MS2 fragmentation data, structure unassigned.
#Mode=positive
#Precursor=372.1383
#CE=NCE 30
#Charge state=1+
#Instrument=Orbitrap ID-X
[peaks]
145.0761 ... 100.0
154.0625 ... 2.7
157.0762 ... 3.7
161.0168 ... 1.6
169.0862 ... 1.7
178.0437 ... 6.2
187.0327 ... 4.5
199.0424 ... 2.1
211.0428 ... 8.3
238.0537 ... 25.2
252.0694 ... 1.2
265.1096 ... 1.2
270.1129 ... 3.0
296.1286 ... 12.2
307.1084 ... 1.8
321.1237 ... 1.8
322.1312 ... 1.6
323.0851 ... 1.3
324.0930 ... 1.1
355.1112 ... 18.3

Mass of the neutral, [M+H]+ basis: 372.1383 - 1.0073 = 371.1310 Da
Even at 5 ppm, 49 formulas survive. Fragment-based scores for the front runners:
C12H21N9OS2 -0.1 ppm, 87%
C19H21N3O3S +1.8 ppm, 100%
C11H17N9O6 +2.3 ppm, 88%
C17H23F2N3S2 +2.4 ppm, 98%
Fragment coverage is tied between C19H21N3O3S and C17H23F2N3S2; the assignment is C19H21N3O3S (+1.8 ppm, RDBE 11).
Fragment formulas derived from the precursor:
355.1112 C19H19N2O3S+, loss of ammonia (H3N)
296.1286 C18H18NO3+, loss of CH4N2S
238.0537 C11H12NO3S+, loss of C8H10N2
187.0327 C10H7N2S+, loss of C9H15NO3
178.0437 C8H8N3S+, loss of C11H14O3
145.0761 C9H9N2+, loss of C10H13NO3S
So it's COc1cc(C2CC(c3ccccc3)=NN2C(N)=S)cc(OC)c1OC, which fits C19H21N3O3S.
What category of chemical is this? Anisoles
